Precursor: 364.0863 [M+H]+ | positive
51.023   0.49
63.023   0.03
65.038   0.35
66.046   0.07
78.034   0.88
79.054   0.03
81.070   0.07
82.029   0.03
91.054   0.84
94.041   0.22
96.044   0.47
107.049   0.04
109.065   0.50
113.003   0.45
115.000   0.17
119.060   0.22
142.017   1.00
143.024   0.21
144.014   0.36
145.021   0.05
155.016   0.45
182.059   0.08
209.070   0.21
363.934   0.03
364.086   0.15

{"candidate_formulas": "C18H13N5O2S (+0.1 ppm), C9H22ClN5O4S2 (-3.2 ppm), C15H11F6N3O (-4.4 ppm), C19H14N3O3P (+4.8 ppm); 55 CHNOPSFCl formulas within 5 ppm", "formula": "C18H13N5O2S", "precursor_ion": "C18H14N5O2S+", "rdbe": "15", "smiles": "Cc1ccccc1S(=O)(=O)Nc1nc2nc3ccccc3n2cc1C#N", "name": "N-(3-cyanopyrimido[1,2-a]benzimidazol-2-yl)-2-methylbenzenesulfonamide", "instrument": "Orbitrap ID-X, MSn scans merged into one pseudo-MS2", "collision_energy": "NCE 20/30/40/60 merged"}
